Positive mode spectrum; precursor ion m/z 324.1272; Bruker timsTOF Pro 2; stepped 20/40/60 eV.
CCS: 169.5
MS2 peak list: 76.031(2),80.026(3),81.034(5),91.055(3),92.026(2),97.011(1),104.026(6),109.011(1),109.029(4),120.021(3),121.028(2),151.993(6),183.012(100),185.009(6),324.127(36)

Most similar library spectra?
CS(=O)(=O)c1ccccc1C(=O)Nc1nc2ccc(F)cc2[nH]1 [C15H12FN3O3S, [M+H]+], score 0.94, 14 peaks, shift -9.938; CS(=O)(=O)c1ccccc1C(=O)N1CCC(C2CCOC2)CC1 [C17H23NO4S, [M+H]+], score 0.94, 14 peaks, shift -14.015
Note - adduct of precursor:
[M+H]+
Formula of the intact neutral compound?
C16H21NO4S
What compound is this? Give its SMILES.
CS(=O)(=O)c1ccccc1C(=O)N1CCC2(CCCOC2)C1
